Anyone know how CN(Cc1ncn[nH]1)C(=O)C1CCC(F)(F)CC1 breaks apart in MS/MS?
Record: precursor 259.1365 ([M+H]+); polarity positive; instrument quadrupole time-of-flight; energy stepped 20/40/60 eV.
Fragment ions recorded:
259.137	8
239.130	45
119.067	13
113.083	100
99.061	50
79.055	20
77.039	12
70.041	28
CCS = 162.2
